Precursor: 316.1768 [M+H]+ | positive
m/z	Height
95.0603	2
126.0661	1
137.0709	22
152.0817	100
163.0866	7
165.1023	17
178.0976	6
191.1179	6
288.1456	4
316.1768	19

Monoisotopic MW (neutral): 315.1695. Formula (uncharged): C16H21N5O2. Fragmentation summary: 165.1023 C9H13N2O+, 152.0817 C7H10N3O+, 137.0709 C7H9N2O+. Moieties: methoxy, pyridine, piperazine, pyrimidine. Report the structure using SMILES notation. CCOc1cccc(N2CCN(c3nccc(OC)n3)CC2)n1. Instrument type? Orbitrap ID-X. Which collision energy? 30% (normalized).
